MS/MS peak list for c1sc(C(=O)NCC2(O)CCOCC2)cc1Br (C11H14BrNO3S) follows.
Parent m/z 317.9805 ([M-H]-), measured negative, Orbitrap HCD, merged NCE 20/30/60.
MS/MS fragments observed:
317.979:657[C11H13BrNO3S-] 160.906:623[C4H2BrS-] 156.066:999[C7H10NO3-] 78.918:489[Br-] 41.998:809[CNO-]
